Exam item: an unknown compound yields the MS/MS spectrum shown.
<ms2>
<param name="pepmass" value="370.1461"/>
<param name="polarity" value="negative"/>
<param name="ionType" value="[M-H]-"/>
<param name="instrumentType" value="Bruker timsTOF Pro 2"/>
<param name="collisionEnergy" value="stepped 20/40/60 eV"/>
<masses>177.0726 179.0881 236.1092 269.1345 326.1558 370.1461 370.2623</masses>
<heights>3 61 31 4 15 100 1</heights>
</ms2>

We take [M-H]-, so the intact neutral weighs 370.1461 + 1.0073 = 371.1534 Da.
Exam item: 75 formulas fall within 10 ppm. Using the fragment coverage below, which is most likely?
C12H24F2N5O4P -0.1 ppm, 100%
C21H22FNO4 +0.2 ppm, 100%
C24H21NO3 +3.3 ppm, 100%
C14H19F2N7O3 +4.4 ppm, 100%
C13H21N7O6 -5.3 ppm, 100%
Coverage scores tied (C21H22FNO4, C24H21NO3); formula set to C21H22FNO4 (+0.2 ppm, RDBE 11).
So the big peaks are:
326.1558 C20H21FNO2-, loss of carbon dioxide (CO2)
236.1092 C13H15FNO2-, loss of C8H6O2
179.0881 C11H12FO-, loss of C10H9NO3
Substructures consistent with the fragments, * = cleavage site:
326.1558 *c1ccc(CN(C)C(=O)C2(c3ccc(F)cc3)CCOCC2)cc1
236.1092 *N(C)C(=O)C1(c2ccc(F)cc2)CCOCC1
179.0881 *C1(c2ccc(F)cc2)CCOCC1
The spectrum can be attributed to 4-({1-[4-(4-fluorophenyl)oxan-4-yl]-N-methylformamido}methyl)benzoic acid, C21H22FNO4, CN(Cc1ccc(C(=O)O)cc1)C(=O)C1(c2ccc(F)cc2)CCOCC1.
